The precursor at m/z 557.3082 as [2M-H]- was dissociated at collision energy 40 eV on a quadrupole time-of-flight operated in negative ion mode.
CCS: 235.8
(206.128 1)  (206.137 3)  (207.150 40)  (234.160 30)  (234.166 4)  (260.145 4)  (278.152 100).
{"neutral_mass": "279.1583", "formula": "C14H21N3O3", "groups": "carboxylic acid; amide; pyrazole", "smiles": "C1CCCC(N(CC(=O)O)C(=O)c2cnn(CC)c2)C1", "name": "2-[N-cyclohexyl-1-(1-ethyl-1H-pyrazol-4-yl)formamido]acetic acid"}
